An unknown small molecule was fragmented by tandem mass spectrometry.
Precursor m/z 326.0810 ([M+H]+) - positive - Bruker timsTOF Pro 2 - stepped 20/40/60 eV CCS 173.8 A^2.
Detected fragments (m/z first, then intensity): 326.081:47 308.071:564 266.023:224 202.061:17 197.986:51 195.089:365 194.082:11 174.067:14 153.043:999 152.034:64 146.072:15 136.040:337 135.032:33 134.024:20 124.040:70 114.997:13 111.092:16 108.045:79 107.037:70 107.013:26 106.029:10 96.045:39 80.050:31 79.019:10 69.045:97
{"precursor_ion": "C13H16N3O5S+", "formula": "C13H15N3O5S", "groups": "carboxylic acid, aniline nitrogen, sulfonamide, benzene ring, imidazole", "name": "3-(1H-imidazole-2-sulfonamido)-4-propoxybenzoic acid", "smiles": "CCCOc1ccc(C(=O)O)cc1NS(=O)(=O)c1ncc[nH]1"}
